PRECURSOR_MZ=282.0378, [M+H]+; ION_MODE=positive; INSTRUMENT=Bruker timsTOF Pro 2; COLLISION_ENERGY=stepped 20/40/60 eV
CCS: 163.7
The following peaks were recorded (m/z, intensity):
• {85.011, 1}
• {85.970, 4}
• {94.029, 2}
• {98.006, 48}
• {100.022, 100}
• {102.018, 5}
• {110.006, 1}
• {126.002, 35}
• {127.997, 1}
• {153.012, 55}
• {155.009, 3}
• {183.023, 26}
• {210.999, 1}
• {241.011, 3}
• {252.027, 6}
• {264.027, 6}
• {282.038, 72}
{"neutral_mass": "281.0293", "formula": "C11H11N3O2S2", "fragments": "153.012 C6H5N2OS+; 100.022 C4H6NS+; 98.006 C4H4NS+", "name": "2-methyl-N-{4H,6H,7H-pyrano[4,3-d][1,3]thiazol-2-yl}-1,3-thiazole-5-carboxamide", "smiles": "Cc1ncc(C(=O)Nc2nc3c(s2)COCC3)s1"}
